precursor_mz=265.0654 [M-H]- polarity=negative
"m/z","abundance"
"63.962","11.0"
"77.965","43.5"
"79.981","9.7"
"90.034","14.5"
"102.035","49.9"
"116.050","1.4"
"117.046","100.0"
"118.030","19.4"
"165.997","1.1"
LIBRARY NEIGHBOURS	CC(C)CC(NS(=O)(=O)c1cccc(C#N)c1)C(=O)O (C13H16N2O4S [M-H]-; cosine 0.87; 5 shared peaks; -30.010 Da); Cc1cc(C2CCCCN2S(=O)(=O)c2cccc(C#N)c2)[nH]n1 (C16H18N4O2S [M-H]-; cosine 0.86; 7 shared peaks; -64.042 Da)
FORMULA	C12H14N2O3S
FRAGMENTS	102.035 C7H4N-; 79.981 H2NO2S-; 77.965 NO2S-; 63.962 O2S-
NAME	3-cyano-N-[(1r,3s)-3-hydroxy-3-methylcyclobutyl]benzene-1-sulfonamide
SMILES	CC1(O)CC(NS(=O)(=O)c2cccc(C#N)c2)C1
INSTRUMENT	Bruker timsTOF Pro 2
COLLISION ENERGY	60 eV
CCS	158.5
